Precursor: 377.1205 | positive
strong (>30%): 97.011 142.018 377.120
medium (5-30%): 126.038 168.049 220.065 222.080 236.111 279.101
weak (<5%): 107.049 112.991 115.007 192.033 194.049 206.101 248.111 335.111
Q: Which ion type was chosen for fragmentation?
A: [M+H]+
Q: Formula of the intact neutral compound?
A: C18H21ClN4OS
Q: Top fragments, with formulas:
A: 279.101 C13H16ClN4O+, 236.111 C13H18NOS+, 222.080 C11H13ClN3+, 220.065 C11H11ClN3+, 168.049 C8H10NOS+, 142.018 C5H5ClN3+, 126.038 C6H8NS+, 97.011 C5H5S+
Q: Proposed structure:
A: CC(=O)N(Cc1ccsc1)C1CC12CCN(c1ncc(Cl)cn1)CC2
Q: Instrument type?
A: Bruker timsTOF Pro 2
Q: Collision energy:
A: 20/40/60 eV combined
Q: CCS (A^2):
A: 186.6
